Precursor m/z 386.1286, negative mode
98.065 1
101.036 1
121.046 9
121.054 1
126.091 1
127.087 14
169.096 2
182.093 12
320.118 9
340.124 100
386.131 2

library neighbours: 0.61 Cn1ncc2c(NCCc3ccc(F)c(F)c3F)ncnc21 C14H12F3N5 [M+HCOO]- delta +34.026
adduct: [M+HCOO]-
formula: C16H21ClFN3O2
neutral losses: CH2O2 (formic acid from the adduct) to 340.124
groups: amide; secondary amine; benzene ring; piperidine; aryl fluoride; aryl chloride
smiles: CC(NCC(=O)N1CCCC(C(N)=O)C1)c1ccc(F)c(Cl)c1
instrument: Bruker timsTOF Pro 2
collision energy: stepped 20/40/60 eV
ccs: 188.2
